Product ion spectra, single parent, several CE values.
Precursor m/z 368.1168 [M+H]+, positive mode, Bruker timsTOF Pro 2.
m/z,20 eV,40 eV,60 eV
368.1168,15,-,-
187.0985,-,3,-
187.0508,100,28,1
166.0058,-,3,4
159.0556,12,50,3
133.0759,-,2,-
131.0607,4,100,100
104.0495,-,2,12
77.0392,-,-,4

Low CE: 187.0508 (C10H7N2O2+) most intense. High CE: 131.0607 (C8H7N2+) most intense.
1. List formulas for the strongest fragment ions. 187.0508 C10H7N2O2+; 159.0556 C9H7N2O+; 131.0607 C8H7N2+; 104.0495 C7H6N+
2. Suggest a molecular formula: C20H18ClN3O2
3. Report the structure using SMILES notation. O=C(Cn1c(=O)cnc2ccccc21)N1CCCCc2cc(Cl)ccc21
